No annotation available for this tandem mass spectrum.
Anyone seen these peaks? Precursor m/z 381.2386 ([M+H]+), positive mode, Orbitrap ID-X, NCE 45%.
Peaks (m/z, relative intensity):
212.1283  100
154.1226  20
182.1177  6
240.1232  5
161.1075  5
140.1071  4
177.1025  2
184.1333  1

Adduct [M+H]+ -> M = 381.2386 - 1.0073 = 380.2313 Da
21 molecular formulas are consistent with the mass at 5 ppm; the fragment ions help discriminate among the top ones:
C20H32N2O5 +0.5 ppm, 100%
C18H34F2N2O2S +1.1 ppm, 96%
C13H32N8O3S -1.3 ppm, 92%
C14H33N6O4P +3.2 ppm, 92%
C13H29FN8O4 +4.6 ppm, 92%
C20H32N2O5 was retained as the molecular formula: +0.5 ppm, RDBE 6, best fragment agreement.
Main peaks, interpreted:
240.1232 C12H18NO4+, loss of C8H15NO
212.1283 C11H18NO3+, loss of C9H15NO2
182.1177 C10H16NO2+, loss of C10H17NO3
154.1226 C9H16NO+, loss of C11H17NO4
140.1071 C8H14NO+, loss of C12H19NO4
Note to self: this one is CC1(C)CN(C(=O)COCC(=O)N2CC(C)(C)C3COCC32)C2COCC21, C20H32N2O5.
